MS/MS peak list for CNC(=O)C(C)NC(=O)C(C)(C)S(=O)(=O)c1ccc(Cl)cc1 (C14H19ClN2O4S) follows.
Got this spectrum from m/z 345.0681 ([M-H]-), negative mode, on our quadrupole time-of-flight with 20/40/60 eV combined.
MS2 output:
63.9634	7	O2S-
111.0009	46	C6H4Cl-
127.0510	98	C5H7N2O2-
140.0269	32
140.0716	32	C7H10NO2-
174.9629	100	C6H4ClO2S-
211.0644	50
217.0099	72	C9H10ClO2S-
Collision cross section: 173.8
